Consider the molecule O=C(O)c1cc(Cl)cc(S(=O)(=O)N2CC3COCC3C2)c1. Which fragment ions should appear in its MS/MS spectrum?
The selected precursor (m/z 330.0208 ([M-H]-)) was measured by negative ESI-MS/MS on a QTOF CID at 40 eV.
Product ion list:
63.963 4 O2S-
64.971 15 HO2S-
125.988 4
173.955 5 C6H3ClO2S-
176.039 100 C6H10NO3S-
